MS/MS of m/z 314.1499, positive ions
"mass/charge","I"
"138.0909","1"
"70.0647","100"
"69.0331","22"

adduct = [M+H]+
neutral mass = 313.1426
formula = C17H19N3O3
rdbe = 10
smiles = COc1ccc(-c2noc(C3CCCN3C(=O)C3CC3)n2)cc1
name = 5-(1-CYCLOPROPANECARBONYLPYRROLIDIN-2-YL)-3-(4-METHOXYPHENYL)-1,2,4-OXADIAZOLE
instrument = Orbitrap ID-X
collision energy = NCE 60
